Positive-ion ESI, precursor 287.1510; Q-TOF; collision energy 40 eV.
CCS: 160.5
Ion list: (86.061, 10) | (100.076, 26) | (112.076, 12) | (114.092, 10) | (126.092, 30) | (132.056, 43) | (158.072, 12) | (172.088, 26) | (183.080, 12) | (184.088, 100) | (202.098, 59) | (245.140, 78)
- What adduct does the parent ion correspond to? [M+H]+
- Possible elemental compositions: C12H19FN4O3 (-1.4 ppm), C15H18N4O2 (+2.6 ppm), C10H24FN2O4P (-7.2 ppm), C12H24F2O3S (+8.0 ppm); 22 CHNOPSFCl formulas within 10 ppm
- What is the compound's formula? C15H18N4O2
- Major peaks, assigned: 245.140 C13H17N4O+; 202.098 C11H12N3O+; 184.088 C11H10N3+; 172.088 C10H10N3+; 132.056 C7H6N3+; 126.092 C7H12NO+; 112.076 C6H10NO+; 100.076 C5H10NO+
- Loss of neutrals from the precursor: C2H2O (ketene) to 245.140
- Molecular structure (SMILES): C12CN(c3ncccc3C#N)CCC1OCCN2C(C)=O
